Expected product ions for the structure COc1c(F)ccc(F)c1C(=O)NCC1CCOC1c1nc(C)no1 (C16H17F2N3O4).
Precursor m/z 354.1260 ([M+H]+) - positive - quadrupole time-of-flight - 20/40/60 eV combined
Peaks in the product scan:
83.050 5
128.007 7
156.002 34
167.083 5
171.026 100
270.094 3
354.127 26
Collision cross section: 173.9
